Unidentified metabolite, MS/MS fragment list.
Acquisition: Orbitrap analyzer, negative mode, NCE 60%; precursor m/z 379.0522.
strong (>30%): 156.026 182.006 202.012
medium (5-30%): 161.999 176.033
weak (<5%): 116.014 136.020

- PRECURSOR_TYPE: [M-H]-
- Empirical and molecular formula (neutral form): C15H10F6N2O3
- SMILES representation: C(=O)(Nc1cc(C(F)(F)F)ccc1O)Nc1cc(C(F)(F)F)ccc1O
